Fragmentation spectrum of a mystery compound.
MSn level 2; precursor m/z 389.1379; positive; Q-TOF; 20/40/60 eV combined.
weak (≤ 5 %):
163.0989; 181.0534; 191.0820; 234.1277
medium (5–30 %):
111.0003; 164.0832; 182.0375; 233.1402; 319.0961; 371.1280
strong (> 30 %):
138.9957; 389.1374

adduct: [M+H]+
precursor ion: C19H22ClN4O3+
formula: C19H21ClN4O3
smiles: CC(C)C(=O)Nc1cc(C(=O)NCCNC(=O)c2ccc(Cl)cc2)ccn1
